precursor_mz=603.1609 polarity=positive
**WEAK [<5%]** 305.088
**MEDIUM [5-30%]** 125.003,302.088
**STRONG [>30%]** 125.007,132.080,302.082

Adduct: [2M+H]+
Formula: C16H15NO3S
Fragments: 132.080 C9H10N+; 125.007 C6H5OS+
Rdbe: 10
Name: 1-(5-methylthiophene-2-carbonyl)-1,2,3,4-tetrahydroquinoline-4-carboxylic acid
Smiles: Cc1ccc(C(=O)N2CCC(C(=O)O)c3ccccc32)s1
Instrument: Bruker timsTOF Pro 2
Collision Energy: 40 eV
Ccs: 223.7
